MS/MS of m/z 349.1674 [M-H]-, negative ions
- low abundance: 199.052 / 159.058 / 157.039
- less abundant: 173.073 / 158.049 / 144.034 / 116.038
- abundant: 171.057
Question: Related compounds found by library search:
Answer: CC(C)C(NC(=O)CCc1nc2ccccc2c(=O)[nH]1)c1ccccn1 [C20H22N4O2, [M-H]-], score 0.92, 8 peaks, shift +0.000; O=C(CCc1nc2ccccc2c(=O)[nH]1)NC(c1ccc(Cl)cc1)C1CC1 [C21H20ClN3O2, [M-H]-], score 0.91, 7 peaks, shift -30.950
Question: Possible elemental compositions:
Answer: C17H31FO2S2 (-0.8 ppm), C20H22N4O2 (+1.1 ppm), C13H27FN6S2 (+6.9 ppm), C17H23F5N2 (-9.9 ppm); 48 CHNOPSFCl formulas within 10 ppm
Question: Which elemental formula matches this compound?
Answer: C20H22N4O2
Question: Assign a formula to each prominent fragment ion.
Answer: 173.073 C10H9N2O-; 171.057 C10H7N2O-; 158.049 C9H6N2O-; 144.034 C8H4N2O-; 116.038 C7H4N2-
Question: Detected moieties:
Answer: amide, benzene ring, pyridine, pyrimidine
Question: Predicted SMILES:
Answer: CCCC(NC(=O)CCc1nc2ccccc2c(=O)[nH]1)c1ccccn1
Question: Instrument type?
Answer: Bruker timsTOF Pro 2
Question: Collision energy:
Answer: 60 eV
Question: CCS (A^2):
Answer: 186.3
